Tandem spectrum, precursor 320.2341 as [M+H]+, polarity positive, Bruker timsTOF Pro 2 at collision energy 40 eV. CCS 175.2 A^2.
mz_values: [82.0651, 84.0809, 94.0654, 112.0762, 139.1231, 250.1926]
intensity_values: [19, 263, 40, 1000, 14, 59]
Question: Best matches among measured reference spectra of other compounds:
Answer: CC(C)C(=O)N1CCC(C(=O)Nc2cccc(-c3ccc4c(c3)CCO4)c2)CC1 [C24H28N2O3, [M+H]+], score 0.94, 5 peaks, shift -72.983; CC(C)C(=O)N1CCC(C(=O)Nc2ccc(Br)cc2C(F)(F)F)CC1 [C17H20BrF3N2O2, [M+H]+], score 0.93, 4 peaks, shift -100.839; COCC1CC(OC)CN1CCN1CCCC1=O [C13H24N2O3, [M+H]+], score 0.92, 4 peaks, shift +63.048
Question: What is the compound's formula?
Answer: C18H29N3O2
Question: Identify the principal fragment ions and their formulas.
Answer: 250.1926 C14H24N3O+, 112.0762 C6H10NO+, 84.0809 C5H10N+
Question: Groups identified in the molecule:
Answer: amide, nitrile, piperidine
Question: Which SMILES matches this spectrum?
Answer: CC(C)C(=O)N1CCC(C(=O)N(CCC#N)CC2CCC2)CC1
